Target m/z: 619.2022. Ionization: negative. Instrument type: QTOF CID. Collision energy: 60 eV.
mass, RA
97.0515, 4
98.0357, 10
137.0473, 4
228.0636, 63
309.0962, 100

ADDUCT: [2M-H]-
NEUTRAL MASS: 310.1041
FORMULA: C14H13F3N4O
FRAGMENTS: 137.0473 C5H5N4O-, 97.0515 C3H5N4-
SMILES: O=C(NCc1nnc[nH]1)C1CC1c1cccc(C(F)(F)F)c1
